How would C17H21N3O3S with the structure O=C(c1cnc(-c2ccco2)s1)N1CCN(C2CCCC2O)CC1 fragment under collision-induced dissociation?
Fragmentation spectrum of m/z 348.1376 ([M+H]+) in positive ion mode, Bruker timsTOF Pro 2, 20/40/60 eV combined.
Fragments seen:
tall (30-100%):
150.001 [C7H4NOS+]; 177.996 [C8H4NO2S+]; 348.138 [C17H22N3O3S+]
medium (5-30%):
122.006 [C6H4NS+]; 179.994; 221.038 [C10H9N2O2S+]
short (0-5%):
94.995; 106.029 [C6H4NO+]; 122.990; 153.139 [C9H17N2+]; 169.134 [C9H17N2O+]; 247.054 [C12H11N2O2S+]; 305.095 [C15H17N2O3S+]; 330.128 [C17H20N3O2S+]
